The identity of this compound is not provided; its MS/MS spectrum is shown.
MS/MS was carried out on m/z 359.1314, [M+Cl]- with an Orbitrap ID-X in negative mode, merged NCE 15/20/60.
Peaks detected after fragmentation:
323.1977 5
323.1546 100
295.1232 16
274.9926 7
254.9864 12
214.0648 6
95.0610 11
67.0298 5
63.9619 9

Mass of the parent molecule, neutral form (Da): 324.1620. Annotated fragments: 323.1546 C15H23N4O2S-; 295.1232 C13H19N4O2S-; 95.0610 C5H7N2-; 67.0298 C3H3N2-; 63.9619 O2S-. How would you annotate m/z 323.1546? C15H23N4O2S-. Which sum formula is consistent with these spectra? C15H24N4O2S. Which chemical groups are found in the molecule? secondary amine; sulfonamide; pyrrolidine; pyrazole. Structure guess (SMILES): O=S(=O)(NC1CCNC12CCC2)c1ccnn1CC1CCC1.
